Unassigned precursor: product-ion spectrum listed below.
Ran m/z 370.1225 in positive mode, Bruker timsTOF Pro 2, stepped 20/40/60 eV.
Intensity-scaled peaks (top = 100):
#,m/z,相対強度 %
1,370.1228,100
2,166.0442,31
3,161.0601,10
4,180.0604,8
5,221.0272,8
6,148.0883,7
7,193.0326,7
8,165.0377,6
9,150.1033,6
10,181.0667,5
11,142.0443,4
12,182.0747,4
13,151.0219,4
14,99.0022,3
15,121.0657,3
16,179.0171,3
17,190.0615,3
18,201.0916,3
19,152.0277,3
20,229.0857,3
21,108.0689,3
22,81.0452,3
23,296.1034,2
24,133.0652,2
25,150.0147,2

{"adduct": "[M+H]+", "formula": "C19H19N3O3S", "smiles": "Cc1c(O)ccc2c(CSc3nnc(C4CC4)n3C3CC3)cc(=O)oc12", "name": "4-{[(4,5-dicyclopropyl-4H-1,2,4-triazol-3-yl)sulfanyl]methyl}-7-hydroxy-8-methyl-2H-chromen-2-one"}
